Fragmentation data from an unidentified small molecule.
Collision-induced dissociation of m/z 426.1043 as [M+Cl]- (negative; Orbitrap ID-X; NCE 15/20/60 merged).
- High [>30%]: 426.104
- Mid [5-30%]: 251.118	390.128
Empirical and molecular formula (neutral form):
C22H21N3O2S
SMILES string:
O=C(NCc1cccs1)Nc1ccc2c(c1)N(C(=O)c1ccccc1)CCC2
